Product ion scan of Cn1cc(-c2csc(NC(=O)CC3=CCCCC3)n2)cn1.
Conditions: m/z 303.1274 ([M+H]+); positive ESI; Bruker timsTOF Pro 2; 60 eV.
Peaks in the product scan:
mz <- c(95.0609, 95.0862, 105.0455, 106.0532, 107.0492, 112.0224, 113.0183, 122.0721, 137.0178, 138.9969, 139.0335, 149.0052, 150.0128, 164.0289, 166.0317, 181.0551)
intensity <- c(69, 58, 40, 68, 100, 55, 77, 41, 37, 58, 59, 53, 40, 97, 44, 40)
Collision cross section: 175.3
